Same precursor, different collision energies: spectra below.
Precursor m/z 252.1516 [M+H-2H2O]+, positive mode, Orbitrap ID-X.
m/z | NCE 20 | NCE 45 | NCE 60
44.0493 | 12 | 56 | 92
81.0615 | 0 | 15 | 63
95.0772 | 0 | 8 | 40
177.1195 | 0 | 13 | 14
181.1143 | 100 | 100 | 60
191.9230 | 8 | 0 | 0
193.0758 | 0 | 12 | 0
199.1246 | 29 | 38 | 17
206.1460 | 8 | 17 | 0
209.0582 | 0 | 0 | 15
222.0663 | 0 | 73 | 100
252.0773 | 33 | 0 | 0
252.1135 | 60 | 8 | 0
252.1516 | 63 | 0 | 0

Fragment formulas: 206.1460 C10H17BN3O+; 199.1246 C8H16BN2O3+; 181.1143 C8H14BN2O2+; 177.1195 C9H14BN2O+; 44.0493 C2H6N+. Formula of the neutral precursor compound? C11H22BN3O5. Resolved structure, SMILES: CC(N)C(=O)N1CC(CCCB(O)O)C(N)(C(=O)O)C1. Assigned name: Numidargistat.
